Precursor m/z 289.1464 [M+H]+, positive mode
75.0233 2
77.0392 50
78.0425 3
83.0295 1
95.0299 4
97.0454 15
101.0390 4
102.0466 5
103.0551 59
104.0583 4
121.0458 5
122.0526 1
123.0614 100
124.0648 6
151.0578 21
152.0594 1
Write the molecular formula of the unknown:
C15H17FN4O
For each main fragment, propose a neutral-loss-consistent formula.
151.0578 C9H8FO+, 123.0614 C8H8F+, 121.0458 C8H6F+
Structure, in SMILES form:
Cc1cc(C(=O)N2CCC(c3nnc[nH]3)C2)cc(C)c1F
Which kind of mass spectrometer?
Bruker timsTOF Pro 2
Collision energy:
60 eV
CCS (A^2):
168.6
